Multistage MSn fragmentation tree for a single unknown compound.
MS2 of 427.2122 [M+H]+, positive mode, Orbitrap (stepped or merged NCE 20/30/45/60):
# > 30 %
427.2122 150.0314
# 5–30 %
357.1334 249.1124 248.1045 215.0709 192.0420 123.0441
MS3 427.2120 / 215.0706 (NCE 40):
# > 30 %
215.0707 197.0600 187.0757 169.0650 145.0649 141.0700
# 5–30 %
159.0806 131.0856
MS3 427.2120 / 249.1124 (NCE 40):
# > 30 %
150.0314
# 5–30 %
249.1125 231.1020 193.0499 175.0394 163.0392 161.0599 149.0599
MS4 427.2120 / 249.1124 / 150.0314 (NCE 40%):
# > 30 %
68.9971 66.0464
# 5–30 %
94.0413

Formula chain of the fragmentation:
C25H31O6+, minus C12H20O3 gives C13H11O3+
C25H31O6+, minus C11H14O2 gives C14H17O4+, minus C6H11O gives C8H6O3+
Which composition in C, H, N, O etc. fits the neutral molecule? C25H30O6. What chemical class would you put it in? Phenylpropanoids and polyketides > Isocoumarins and derivatives. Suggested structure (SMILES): CCCCCc1cc2cc(O)cc(Oc3c(O)cc(O)cc3CCCCC)c2c(=O)o1.
